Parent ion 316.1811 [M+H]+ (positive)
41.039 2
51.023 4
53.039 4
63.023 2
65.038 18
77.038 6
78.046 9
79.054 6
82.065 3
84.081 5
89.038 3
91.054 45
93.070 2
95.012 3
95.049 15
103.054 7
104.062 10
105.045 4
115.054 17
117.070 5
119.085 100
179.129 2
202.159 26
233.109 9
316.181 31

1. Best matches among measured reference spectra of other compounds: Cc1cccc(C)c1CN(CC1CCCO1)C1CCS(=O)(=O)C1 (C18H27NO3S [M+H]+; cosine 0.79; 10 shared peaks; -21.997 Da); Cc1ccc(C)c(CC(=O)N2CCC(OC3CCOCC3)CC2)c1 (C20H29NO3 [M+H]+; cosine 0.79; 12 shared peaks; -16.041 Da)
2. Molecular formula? C18H22FN3O
3. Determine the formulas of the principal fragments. 202.159 C14H20N+; 119.085 C9H11+; 115.054 C9H7+; 103.054 C8H7+; 95.049 C6H7O+; 91.054 C7H7+; 77.038 C6H5+; 65.038 C5H5+
4. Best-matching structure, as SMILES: Cc1ccc(C)c(CN2CCC(Oc3ncc(F)cn3)CC2)c1
5. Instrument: Orbitrap ID-X, MSn scans merged into one pseudo-MS2
6. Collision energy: merged NCE 20/30/40/60
